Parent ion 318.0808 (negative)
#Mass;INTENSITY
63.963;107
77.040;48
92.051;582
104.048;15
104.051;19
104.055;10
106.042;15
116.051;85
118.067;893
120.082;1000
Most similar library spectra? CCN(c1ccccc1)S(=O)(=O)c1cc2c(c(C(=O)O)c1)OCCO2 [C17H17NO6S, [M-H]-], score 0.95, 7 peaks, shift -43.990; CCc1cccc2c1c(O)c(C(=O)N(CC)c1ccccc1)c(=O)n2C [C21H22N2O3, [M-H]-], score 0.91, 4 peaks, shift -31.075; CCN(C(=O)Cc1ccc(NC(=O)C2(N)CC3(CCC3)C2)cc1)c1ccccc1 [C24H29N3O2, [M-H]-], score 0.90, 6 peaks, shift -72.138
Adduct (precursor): [M-H]-
Give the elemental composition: C16H17NO4S
Neutral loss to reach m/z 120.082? C8H6O4S
Groups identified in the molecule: carboxylic acid, aniline nitrogen, sulfonamide, benzene ring
Predicted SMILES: CCN(c1ccccc1)S(=O)(=O)c1cc(C(=O)O)ccc1C
Best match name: 3-[ethyl(phenyl)sulfamoyl]-4-methylbenzoic acid
Which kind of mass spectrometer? Bruker timsTOF Pro 2
Which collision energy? 60 eV
CCS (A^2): 175.1
